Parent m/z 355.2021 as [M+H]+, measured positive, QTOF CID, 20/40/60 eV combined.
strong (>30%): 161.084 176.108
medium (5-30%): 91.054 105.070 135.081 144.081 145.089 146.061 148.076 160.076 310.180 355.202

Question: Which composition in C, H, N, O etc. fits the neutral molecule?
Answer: C21H26N2O3
Question: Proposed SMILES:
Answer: COCc1ccc(CNC(=O)CNc2c(OC)ccc3c2CCC3)cc1
Question: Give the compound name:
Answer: 2-[(5-methoxy-2,3-dihydro-1H-inden-4-yl)amino]-N-{[4-(methoxymethyl)phenyl]methyl}acetamide
